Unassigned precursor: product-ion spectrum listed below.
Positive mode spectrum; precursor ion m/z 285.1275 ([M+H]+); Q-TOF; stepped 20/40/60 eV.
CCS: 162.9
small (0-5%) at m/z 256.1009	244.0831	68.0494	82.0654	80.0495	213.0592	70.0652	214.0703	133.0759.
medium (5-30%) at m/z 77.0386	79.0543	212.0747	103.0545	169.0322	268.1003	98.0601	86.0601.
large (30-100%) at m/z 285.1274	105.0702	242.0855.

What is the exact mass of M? 284.1195. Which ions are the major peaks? 242.0855 C11H16NO3S+; 105.0702 C8H9+; 77.0386 C6H5+. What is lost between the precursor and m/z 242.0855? C2H5N. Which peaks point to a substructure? 77.0386 = phenyl. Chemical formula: C13H20N2O3S. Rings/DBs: 5. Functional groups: primary amine, sulfonamide, benzene ring, morpholine. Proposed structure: Cc1ccc(S(=O)(=O)N2CCOC(CN)C2)c(C)c1.
